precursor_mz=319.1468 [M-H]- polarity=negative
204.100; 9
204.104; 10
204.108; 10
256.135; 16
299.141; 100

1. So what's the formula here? C17H21FN2O3
2. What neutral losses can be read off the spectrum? FH (hydrogen fluoride) to 299.141
3. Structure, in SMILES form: NC(=O)C1CC(F)CN1C(=O)c1cccc(OC2CCCC2)c1
4. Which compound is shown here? (2S,4R)-1-[3-(cyclopentyloxy)benzoyl]-4-fluoropyrrolidine-2-carboxamide
5. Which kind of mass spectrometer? Bruker timsTOF Pro 2
6. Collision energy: stepped 20/40 eV
7. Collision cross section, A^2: 175.5
